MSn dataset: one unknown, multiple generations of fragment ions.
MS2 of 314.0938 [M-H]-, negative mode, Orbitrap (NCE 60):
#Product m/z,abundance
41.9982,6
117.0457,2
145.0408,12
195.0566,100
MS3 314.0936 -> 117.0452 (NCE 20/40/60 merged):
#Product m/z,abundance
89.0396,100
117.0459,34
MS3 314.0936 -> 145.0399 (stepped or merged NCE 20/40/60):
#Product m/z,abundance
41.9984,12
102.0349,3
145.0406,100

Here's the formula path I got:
C19H12N3O2- -(C12H7NO2)-> C7H5N2-
C19H12N3O2- -(C11H7NO)-> C8H5N2O-
{"formula": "C19H13N3O2", "smiles": "O=C(Nc1nnc(-c2ccccc2)o1)c1ccc2ccccc2c1"}
